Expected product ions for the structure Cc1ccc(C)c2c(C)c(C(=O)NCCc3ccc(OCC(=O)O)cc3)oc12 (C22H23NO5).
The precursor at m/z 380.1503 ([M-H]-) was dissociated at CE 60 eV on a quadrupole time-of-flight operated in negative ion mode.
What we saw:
93.0342 13% (C6H5O-) / 119.0508 5% (C8H7O-) / 131.0849 3% (C10H11-)
144.0565 7% (C10H8O-) / 157.0656 52% (C11H9O-) / 159.0820 100% (C11H11O-)
CCS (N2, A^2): 196.5
